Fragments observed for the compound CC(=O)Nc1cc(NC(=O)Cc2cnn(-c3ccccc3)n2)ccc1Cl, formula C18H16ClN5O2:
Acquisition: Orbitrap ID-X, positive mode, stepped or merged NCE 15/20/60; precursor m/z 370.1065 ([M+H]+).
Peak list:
minor (below 5%)	95.0489, 328.0964, 370.1071
moderate (5-30%)	103.0539, 108.0679, 158.0711, 186.0663
major (above 30% of base peak)	143.0369, 185.0477
